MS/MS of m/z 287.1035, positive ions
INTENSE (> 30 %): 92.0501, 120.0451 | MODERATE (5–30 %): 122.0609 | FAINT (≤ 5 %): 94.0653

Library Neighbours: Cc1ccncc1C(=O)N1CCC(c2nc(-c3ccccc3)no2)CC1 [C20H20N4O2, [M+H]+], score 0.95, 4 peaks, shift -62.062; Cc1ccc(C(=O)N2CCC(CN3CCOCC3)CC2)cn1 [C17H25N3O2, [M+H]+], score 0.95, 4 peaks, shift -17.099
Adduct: [M+H]+
Neutral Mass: 286.0954
Candidate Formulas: C8H11F5N6 (-1.1 ppm), C11H21F2O2PS (-2.0 ppm), C15H14N2O4 (+3.0 ppm), C13H16F2N2OS (+3.8 ppm), C13H19FN2S2 (-4.0 ppm); 39 CHNOPSFCl formulas within 10 ppm
Formula: C15H14N2O4
Smiles: Cc1ccncc1C(=O)N1CCc2occc2C1C(=O)O
Instrument: Bruker timsTOF Pro 2
Collision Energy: 60 eV
Ccs: 166.0
